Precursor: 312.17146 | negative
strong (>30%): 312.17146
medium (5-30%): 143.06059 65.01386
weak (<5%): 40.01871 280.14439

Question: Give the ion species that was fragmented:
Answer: [M-H]-
Question: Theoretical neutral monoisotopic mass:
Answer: 313.1790
Question: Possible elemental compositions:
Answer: C18H23N3O2 (-0.9 ppm), C9H25FN7O2P (-1.3 ppm), C11H23N9S (-3.1 ppm), C13H26F3N3S (-3.9 ppm), C15H24FN3O3 (-4.6 ppm); 13 CHNOPSFCl formulas within 5 ppm
Question: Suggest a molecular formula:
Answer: C18H23N3O2
Question: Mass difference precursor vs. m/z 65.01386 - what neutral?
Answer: C15H21NO2
Question: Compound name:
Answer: 4-(2-METHOXYETHYL)-1-(3-PHENYL-1H-PYRAZOLE-5-CARBONYL)PIPERIDINE
Question: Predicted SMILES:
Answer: COCCC1CCN(C(=O)c2cc(-c3ccccc3)n[nH]2)CC1
Question: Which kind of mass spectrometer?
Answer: Orbitrap ID-X
Question: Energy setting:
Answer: stepped or merged NCE 20/60
